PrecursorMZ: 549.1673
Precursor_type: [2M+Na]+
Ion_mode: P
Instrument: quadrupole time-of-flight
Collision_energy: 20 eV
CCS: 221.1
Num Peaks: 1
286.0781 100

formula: C10H12F3N3O2
rdbe: 5
